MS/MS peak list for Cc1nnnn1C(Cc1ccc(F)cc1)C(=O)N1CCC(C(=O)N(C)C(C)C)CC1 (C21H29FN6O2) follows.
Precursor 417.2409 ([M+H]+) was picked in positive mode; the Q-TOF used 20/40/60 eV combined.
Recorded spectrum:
74.0964|16  82.0652|39  109.0452|24  112.0761|28  126.0918|48  146.0405|18  149.0401|24  162.0602|37  168.1388|59  177.0827|40  183.1497|64  185.1652|42  205.0772|40  211.1445|39  224.1761|100  280.1891|22  333.1982|14  361.2403|26  389.2348|19  417.2405|16
CCS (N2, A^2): 198.3
